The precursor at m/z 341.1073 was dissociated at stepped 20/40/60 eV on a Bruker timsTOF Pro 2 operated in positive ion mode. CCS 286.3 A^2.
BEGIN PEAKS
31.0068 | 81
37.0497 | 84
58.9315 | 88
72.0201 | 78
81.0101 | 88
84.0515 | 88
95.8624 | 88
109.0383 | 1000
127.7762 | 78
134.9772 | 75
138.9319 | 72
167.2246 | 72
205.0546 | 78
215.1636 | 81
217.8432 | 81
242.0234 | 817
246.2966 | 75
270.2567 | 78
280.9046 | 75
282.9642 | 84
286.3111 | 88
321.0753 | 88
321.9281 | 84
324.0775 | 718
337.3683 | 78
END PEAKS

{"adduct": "[M+H]+", "candidate_formulas": "C8H16F4N4O6 (-1.7 ppm), C17H16N4O2S (+1.8 ppm), C13H24O6S2 (-4.1 ppm), C12H19F6O2P (-7.8 ppm); 90 CHNOPSFCl formulas within 10 ppm", "formula": "C17H16N4O2S", "fragments": "324.0775 C17H14N3O2S+, 205.0546 C9H9N4S+, 109.0383 C5H5N2O+", "smiles": "Cc1sc(NC(=O)c2ccnn2C)c(C(N)=O)c1-c1ccccc1"}
